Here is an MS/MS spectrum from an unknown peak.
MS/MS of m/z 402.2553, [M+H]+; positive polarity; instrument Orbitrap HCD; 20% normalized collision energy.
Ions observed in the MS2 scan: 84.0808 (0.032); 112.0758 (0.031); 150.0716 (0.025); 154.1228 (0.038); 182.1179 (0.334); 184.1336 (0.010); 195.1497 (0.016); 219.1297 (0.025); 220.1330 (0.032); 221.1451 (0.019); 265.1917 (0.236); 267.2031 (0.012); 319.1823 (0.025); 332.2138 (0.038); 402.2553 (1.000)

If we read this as [M+H]+, the neutral should be 402.2553 - 1.0073 = 401.2480 Da.
Only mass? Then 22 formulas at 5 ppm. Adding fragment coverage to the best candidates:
C23H32FN3O2 +0.4 ppm, 99%
C20H33F2N3O3 -2.4 ppm, 89%
C18H35N5O3S +4.9 ppm, 96%
C23H32FN3O2 or C18H35N5O3S? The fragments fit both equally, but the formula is C23H32FN3O2 (+0.4 ppm, RDBE 9).
Annotated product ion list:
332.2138 C19H27FN3O+, loss of C4H6O
265.1917 C15H25N2O2+, loss of C8H8FN
220.1330 C13H18NO2+, loss of C10H15FN2
182.1179 C10H16NO2+, loss of C13H17FN2
154.1228 C9H16NO+, loss of C14H17FN2O
112.0758 C6H10NO+, loss of C17H23FN2O
84.0808 C5H10N+, loss of C18H23FN2O2; tetrahydropyridinium (piperidine type)
Fragments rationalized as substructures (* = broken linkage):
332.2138 *N1CCCC(C(=O)N2CCC(N3CCc4cc(F)ccc43)CC2)C1
265.1917 *C1CCN(C(=O)C2CCCN(C(=O)CCC)C2)CC1
182.1179 *C(=O)C1CCCN(C(=O)CCC)C1
154.1228 *C1CCCN(C(=O)CCC)C1
Candidate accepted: C1CC(C(=O)N2CCC(N3CCc4cc(F)ccc43)CC2)CN(C(=O)CCC)C1, C23H32FN3O2.
